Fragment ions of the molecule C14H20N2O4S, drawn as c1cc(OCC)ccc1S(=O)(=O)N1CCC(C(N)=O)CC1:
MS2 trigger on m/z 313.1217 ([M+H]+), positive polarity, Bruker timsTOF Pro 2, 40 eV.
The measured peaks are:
large (> 30 %) | 109.029, 121.065 [C8H9O+], 137.060, 185.027 [C8H9O3S+]
medium (5–30 %) | 77.039 [C6H5+], 82.065 [C5H8N+], 91.054 [C7H7+], 149.071
